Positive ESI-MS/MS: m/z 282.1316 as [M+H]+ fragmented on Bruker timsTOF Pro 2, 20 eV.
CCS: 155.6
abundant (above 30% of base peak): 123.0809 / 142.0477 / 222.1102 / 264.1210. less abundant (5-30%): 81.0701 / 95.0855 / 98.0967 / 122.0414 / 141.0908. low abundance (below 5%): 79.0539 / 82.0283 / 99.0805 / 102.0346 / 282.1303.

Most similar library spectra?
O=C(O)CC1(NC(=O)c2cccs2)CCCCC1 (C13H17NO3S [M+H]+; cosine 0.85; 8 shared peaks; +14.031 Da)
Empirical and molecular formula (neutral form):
C12H18F3NO3
Output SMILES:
O=C(O)CC1(NC(=O)CCC(F)(F)F)CCCCC1
Which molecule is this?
2-[1-(4,4,4-trifluorobutanamido)cyclohexyl]acetic acid
